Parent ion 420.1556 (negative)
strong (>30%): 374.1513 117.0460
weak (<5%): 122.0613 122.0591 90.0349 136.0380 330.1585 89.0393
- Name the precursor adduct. [M+HCOO]-
- Composition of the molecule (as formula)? C22H21N3O3
- Fragmentation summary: 374.1513 C22H20N3O3-, 117.0460 C7H5N2-
- Which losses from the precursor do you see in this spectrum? CH2O2 (formic acid from the adduct) to 374.1513
- Suggested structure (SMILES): O=C(O)C12CC(C(=O)NCc3cccc(Cn4cnc5ccccc54)c3)(C1)C2
- MS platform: Bruker timsTOF Pro 2
- Energy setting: stepped 20/40/60 eV
- CCS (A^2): 203.7
